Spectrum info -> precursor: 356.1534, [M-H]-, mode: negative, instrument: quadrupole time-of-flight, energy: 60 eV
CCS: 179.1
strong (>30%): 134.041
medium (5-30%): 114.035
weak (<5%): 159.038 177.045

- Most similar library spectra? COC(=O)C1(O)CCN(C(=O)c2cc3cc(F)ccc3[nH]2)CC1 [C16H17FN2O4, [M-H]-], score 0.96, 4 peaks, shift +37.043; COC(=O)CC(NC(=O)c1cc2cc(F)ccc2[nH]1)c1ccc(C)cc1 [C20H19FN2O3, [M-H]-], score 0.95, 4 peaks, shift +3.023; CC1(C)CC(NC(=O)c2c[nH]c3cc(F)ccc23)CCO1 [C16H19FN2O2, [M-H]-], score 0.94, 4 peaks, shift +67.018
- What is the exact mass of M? 357.1601
- Formula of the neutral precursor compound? C18H20FN5O2
- Groups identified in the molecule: amide, alcohol, benzene ring, indole, aryl fluoride
- Candidate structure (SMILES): Cn1cnnc1C1CC(O)C(CNC(=O)c2cc3c(F)cccc3[nH]2)C1
